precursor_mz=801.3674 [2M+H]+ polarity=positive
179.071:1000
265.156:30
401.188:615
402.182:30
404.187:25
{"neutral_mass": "400.1798", "formula": "C22H25FN2O4", "smiles": "COc1cc(C(=O)N2CCN(C(=O)Cc3ccc(F)cc3)CC2)cc(OC)c1C", "name": "1-[4-(3,5-dimethoxy-4-methylbenzoyl)piperazin-1-yl]-2-(4-fluorophenyl)ethan-1-one", "instrument": "Bruker timsTOF Pro 2", "collision_energy": "40 eV", "ccs": "282.4"}
